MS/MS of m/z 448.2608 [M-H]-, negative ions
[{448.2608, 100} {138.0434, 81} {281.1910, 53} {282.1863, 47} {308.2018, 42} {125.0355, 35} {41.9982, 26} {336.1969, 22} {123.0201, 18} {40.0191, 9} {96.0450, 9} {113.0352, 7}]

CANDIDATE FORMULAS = C20H40F4NO3P (-0.3 ppm), C27H35N3O3 (+0.5 ppm), C20H35N9OS (-1.0 ppm), C19H39N5O5S (+2.0 ppm); 37 CHNOPSFCl formulas within 5 ppm
FORMULA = C27H35N3O3
FRAGMENTS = 308.2018 C21H26NO-, 282.1863 C19H24NO-, 281.1910 C20H25O-, 138.0434 C6H6N2O2-, 125.0355 C5H5N2O2-
DIAGNOSTIC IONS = 41.9982 = cyanate
GROUPS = amide; imide; urea; benzene ring; piperidine
SMILES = Cc1ccc(C23CC4CC(CC(C(=O)N5CCC6(CC5)NC(=O)N(C)C6=O)(C4)C2)C3)cc1C
INSTRUMENT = Orbitrap ID-X, MSn scans merged into one pseudo-MS2
COLLISION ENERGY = merged NCE 20/40/60
